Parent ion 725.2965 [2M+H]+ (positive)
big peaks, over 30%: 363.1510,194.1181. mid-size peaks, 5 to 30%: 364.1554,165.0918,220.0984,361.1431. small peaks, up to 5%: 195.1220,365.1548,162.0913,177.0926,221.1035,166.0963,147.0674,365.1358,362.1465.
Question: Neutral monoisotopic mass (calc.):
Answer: 362.1442
Question: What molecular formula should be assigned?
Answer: C19H20F2N2O3
Question: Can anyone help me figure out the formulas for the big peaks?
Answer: 363.1510 C19H21F2N2O3+; 194.1181 C11H16NO2+; 162.0913 C10H12NO+
Question: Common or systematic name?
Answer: N-[(2,5-difluorophenyl)methyl]-6,7-dimethoxy-1,2,3,4-tetrahydroisoquinoline-2-carboxamide
Question: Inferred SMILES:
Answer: COc1cc2c(cc1OC)CN(C(=O)NCc1cc(F)ccc1F)CC2
Question: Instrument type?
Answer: Bruker timsTOF Pro 2
Question: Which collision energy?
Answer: 20/40/60 eV combined
Question: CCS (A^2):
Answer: 253.8
